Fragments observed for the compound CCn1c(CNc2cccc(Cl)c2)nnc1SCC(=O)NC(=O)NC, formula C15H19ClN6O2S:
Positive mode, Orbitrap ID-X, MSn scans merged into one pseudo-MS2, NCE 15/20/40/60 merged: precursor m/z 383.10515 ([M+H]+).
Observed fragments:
1) 55.02907 11% (C2H3N2+)
2) 57.04472 3% (C2H5N2+)
3) 75.02279 4% (C6H3+)
4) 88.02152 3%
5) 98.00587 4%
6) 105.05722 3% (C7H7N+)
7) 114.01206 12%
8) 115.05023 5% (C4H7N2O2+)
9) 122.07126 4%
10) 140.02620 37% (C7H7ClN+)
11) 142.00718 3%
12) 142.04343 42% (C5H8N3S+)
13) 151.06144 3%
14) 154.04325 3% (C6H8N3S+)
15) 170.03834 36% (C6H8N3OS+)
16) 213.04415 11% (C7H9N4O2S+)
17) 225.04412 30% (C8H9N4O2S+)
18) 309.05719 4% (C13H14ClN4OS+)
19) 352.06265 100% (C14H15ClN5O2S+)
20) 383.10510 3% (C15H20ClN6O2S+)
